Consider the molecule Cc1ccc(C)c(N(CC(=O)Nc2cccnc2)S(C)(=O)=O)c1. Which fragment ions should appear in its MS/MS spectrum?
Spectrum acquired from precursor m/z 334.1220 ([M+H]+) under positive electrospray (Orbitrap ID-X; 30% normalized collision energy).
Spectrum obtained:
S (above 30% of base peak) | 121.0394 [C6H5N2O+] 135.1040 [C9H13N+]
M (5-30%) | 134.0962 [C9H12N+] 255.1367 [C15H17N3O+]
